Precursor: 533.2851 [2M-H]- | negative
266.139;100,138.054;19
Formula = C14H21NO4
Smiles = CCc1ccc(C(=O)NC(C)(C)C(C)(C)C(=O)O)o1
Name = 3-[(5-ethylfuran-2-yl)formamido]-2,2,3-trimethylbutanoic acid
Instrument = Bruker timsTOF Pro 2
Collision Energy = 20/40/60 eV combined
Ccs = 227.7
